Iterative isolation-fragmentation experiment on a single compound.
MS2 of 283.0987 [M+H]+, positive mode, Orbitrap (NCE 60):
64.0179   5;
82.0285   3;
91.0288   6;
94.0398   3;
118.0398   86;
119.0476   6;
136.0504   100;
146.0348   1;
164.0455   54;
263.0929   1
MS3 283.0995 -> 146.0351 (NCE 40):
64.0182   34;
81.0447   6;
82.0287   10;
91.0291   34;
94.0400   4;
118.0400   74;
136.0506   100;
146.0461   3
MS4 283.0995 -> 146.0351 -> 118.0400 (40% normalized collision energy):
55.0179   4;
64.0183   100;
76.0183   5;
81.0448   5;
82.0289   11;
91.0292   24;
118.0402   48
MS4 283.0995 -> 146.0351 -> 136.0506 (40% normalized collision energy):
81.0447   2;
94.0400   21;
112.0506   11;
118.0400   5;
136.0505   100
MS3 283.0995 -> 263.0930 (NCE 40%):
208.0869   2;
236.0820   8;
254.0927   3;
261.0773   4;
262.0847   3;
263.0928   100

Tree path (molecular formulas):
C15H12FN4O+ -(C8H8FN)-> C7H4N3O+ -(CO)-> C6H4N3+
C15H12FN4O+ -(FH)-> C15H11N4O+
Question: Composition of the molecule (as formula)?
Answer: C15H11FN4O
Question: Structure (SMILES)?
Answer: n1c[nH]c2c(C(=O)N3CCc4ccc(F)cc43)ccnc12
